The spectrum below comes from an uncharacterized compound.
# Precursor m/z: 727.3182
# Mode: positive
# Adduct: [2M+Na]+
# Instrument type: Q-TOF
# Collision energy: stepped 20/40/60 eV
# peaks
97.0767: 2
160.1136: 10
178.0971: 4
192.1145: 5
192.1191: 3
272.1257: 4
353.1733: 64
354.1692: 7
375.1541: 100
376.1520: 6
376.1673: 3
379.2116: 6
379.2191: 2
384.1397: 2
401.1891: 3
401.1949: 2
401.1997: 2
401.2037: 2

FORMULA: C18H20N6O2
SMILES: CN1C(=O)CCC(NC(=O)c2n[nH]c3ccccc23)C1c1cncn1C
